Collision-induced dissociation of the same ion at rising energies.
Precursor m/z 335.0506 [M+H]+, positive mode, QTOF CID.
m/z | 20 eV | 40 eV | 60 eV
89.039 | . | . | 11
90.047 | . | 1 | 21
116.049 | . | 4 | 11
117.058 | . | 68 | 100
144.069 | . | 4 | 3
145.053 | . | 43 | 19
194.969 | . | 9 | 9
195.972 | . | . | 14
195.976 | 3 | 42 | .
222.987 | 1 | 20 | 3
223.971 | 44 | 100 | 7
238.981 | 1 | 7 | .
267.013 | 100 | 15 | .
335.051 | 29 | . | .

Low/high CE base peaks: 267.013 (C11H12BrN2O+) / 117.058 (C8H7N+).
Top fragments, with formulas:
267.013 C11H12BrN2O+, 223.971 C9H7BrNO+, 222.987 C9H8BrN2+, 195.976 C8H7BrN+, 117.058 C8H7N+, 116.049 C8H6N+
Deduce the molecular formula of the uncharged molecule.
C14H15BrN4O
Candidate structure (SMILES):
O=C(NCCn1cccn1)c1cc(Br)cnc1C1CC1
Which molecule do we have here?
5-bromo-2-cyclopropyl-N-[2-(1H-pyrazol-1-yl)ethyl]pyridine-3-carboxamide
